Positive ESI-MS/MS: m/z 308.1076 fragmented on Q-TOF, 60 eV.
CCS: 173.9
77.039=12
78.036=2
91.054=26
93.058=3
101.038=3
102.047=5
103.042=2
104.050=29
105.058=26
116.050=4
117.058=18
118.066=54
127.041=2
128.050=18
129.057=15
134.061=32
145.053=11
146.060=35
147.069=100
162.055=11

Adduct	[M+H]+
Formula	C14H17N3O3S
Fragments	147.069 C9H9NO+; 146.060 C9H8NO+; 134.061 C8H8NO+; 118.066 C8H8N+; 104.050 C7H6N+
Diagnostic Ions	91.054 = benzyl/tropylium, 77.039 = phenyl
Rdbe	8
Smiles	CC(C)N(CC#N)S(=O)(=O)c1ccc2c(c1)CCC(=O)N2
